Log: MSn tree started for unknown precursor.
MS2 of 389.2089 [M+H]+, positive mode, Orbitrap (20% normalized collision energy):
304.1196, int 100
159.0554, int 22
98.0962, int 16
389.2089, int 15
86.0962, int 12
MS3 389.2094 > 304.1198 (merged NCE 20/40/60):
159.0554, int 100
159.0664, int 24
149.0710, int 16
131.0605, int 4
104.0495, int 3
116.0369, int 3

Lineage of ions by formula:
C22H25N6O+ -(C5H11N)-> C17H14N5O+
{"formula": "C22H24N6O", "class": "Benzimidazoles", "smiles": "CC1CCCN1Cc1nc2ccc(NC(=O)c3ccc4c(cnn4C)c3)cc2[nH]1"}
